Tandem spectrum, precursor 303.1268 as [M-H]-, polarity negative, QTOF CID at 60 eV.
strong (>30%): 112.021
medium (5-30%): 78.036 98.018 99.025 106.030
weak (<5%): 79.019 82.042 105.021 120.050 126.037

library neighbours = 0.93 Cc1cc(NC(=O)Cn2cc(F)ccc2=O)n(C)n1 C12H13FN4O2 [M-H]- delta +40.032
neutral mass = 304.1336
formula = C15H17FN4O2
fragments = 112.021 C5H3FNO-; 106.030 C6H4NO-
rdbe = 9
groups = amide; pyridine; pyrazole; aryl fluoride
smiles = O=C(Cn1cc(F)ccc1=O)Nc1ccnn1C1CCCC1
